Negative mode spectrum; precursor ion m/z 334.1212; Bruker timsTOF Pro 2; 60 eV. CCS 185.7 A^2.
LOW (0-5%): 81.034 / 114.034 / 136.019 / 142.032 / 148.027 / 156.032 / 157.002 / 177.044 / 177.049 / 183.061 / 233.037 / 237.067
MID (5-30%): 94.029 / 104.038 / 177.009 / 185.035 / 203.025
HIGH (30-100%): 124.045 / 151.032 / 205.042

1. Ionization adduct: [M-H]-
2. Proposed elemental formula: C16H18FN3O4
3. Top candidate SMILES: COC(=O)Nc1cc(NC(=O)C2CC(=O)N(C3CC3)C2)ccc1F
